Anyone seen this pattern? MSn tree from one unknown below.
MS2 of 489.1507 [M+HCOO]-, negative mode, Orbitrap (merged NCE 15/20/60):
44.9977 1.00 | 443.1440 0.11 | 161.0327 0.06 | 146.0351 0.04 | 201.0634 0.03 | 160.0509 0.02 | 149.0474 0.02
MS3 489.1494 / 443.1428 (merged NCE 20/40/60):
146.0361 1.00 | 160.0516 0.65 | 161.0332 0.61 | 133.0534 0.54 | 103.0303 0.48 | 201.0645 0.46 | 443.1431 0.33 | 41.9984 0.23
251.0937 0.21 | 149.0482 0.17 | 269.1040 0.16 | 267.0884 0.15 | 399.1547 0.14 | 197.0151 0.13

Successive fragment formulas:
C22H20F3N6O4-, minus CH2O2 gives C21H18F3N6O2-
formula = C21H19F3N6O2
smiles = O=C(Cn1cnc2ncccc2c1=O)N1CC2CN(c3ccc(C(F)(F)F)cn3)CC2C1
